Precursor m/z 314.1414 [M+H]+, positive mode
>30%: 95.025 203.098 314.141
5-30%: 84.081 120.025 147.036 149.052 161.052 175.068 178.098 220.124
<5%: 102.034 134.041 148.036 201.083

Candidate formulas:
C16H16FN5O (+0.8 ppm), C13H25F2NOS2 (-1.4 ppm), C15H20FNO5 (+5.0 ppm), C10H18F3N5O3 (-6.5 ppm); 32 CHNOPSFCl formulas within 10 ppm
Elemental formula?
C16H16FN5O
Diagnostic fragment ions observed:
84.081 = tetrahydropyridinium (piperidine type)
Structure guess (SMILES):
C1CCN(c2ccc(C#N)cc2F)CC1NC(=O)c1cn[nH]c1
Instrument:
Bruker timsTOF Pro 2
CE:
20/40/60 eV combined
Collision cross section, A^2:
176.7
